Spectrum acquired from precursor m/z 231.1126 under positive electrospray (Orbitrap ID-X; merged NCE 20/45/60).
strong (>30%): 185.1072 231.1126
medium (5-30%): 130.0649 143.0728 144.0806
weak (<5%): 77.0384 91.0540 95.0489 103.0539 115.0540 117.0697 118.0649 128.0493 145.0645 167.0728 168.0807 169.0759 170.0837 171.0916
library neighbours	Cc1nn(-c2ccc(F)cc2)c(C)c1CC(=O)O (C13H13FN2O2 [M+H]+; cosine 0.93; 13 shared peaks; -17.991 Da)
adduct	[M+H]+
formula	C13H14N2O2
precursor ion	C13H15N2O2+
groups	carboxylic acid, benzene ring, pyrazole
smiles	C(=O)(O)Cc1c(C)nn(-c2ccccc2)c1C
